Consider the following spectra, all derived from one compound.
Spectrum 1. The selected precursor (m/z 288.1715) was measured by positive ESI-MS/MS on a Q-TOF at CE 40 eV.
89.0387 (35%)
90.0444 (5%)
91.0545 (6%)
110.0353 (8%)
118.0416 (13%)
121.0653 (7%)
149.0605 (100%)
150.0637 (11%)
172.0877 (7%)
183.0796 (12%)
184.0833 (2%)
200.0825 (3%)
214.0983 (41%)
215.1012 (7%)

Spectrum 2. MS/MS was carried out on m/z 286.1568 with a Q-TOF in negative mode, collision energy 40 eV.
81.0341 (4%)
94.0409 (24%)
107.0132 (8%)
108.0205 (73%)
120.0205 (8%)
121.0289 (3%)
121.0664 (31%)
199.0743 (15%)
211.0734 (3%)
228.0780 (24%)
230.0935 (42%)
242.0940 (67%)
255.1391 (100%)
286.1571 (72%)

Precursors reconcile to 287.1642 from 288.1715 as [M+H]+, 287.1641 from 286.1568 as [M-H]-.
Q: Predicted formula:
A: C16H21N3O2
Q: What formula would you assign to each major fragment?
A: from the [M+H]+ precursor, 214.0983 C12H12N3O+, 172.0877 C10H10N3+, 149.0605 C9H9O2+, 110.0353 C4H4N3O+, 89.0387 C7H5+
Q: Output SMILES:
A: COCc1ccc(C(=O)Nc2ccnn2CC(C)C)cc1
